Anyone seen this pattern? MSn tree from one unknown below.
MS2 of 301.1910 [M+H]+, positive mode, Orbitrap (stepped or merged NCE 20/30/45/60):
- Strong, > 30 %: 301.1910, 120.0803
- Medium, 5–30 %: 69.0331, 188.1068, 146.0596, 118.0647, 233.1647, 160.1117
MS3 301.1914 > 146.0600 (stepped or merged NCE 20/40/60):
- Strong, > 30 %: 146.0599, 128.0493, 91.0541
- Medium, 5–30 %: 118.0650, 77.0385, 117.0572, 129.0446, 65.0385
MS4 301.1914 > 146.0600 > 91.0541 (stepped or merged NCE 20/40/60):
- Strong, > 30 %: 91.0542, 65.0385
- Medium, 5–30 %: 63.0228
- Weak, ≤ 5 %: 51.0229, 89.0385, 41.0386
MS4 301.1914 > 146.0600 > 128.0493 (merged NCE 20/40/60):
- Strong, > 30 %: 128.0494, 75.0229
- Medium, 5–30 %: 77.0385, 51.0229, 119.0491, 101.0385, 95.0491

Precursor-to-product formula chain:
C18H25N2O2+ -(C9H17NO)-> C9H8NO+ -(C2HNO)-> C7H7+
C18H25N2O2+ -(C9H17NO)-> C9H8NO+ -(H2O)-> C9H6N+
1. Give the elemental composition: C18H24N2O2
2. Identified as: 1-CYCLOPROPANECARBONYL-N-(3-METHYLBUTYL)-2,3-DIHYDRO-1H-INDOLE-4-CARBOXAMIDE
3. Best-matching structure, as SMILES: C(CNC(=O)c1cccc2c1CCN2C(=O)C1CC1)C(C)C
